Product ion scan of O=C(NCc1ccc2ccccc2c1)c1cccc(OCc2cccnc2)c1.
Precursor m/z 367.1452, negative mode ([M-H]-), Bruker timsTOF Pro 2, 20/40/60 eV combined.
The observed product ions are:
[92.0256] 278 [C6H4O-] | [231.0805] 84 | [260.1054] 42 [C18H14NO-] | [274.0867] 999 [C18H12NO2-] | [288.0952] 86 | [288.1068] 193 | [367.1502] 783
Ion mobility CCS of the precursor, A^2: 200.9
